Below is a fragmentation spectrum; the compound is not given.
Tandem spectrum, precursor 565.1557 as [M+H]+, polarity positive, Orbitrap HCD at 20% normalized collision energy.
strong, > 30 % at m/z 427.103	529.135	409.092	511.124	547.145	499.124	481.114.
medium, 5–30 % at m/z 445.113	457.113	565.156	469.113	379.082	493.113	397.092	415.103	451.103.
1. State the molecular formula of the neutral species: C26H28O14
2. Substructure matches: phenol, alcohol, benzene ring
3. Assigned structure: C1OC(c2c(O)c(C3OC(CO)C(O)C(O)C3O)c3oc(-c4ccc(O)cc4)cc(=O)c3c2O)C(O)C(O)C1O
4. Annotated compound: Corymboside
